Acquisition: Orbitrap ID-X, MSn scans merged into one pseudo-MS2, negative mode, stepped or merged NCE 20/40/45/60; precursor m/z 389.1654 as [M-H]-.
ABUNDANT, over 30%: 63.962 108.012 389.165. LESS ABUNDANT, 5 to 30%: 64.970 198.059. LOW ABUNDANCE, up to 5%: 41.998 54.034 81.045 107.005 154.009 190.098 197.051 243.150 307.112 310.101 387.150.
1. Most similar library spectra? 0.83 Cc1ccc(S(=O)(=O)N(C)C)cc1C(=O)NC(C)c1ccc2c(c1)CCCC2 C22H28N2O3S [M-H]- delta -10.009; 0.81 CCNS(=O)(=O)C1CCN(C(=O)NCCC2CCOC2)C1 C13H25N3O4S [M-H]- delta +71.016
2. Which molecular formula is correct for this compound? C19H26N4O3S
3. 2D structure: CCNS(=O)(=O)c1ccc(C)c(C(=O)N2CCCCC2c2ccnn2C)c1
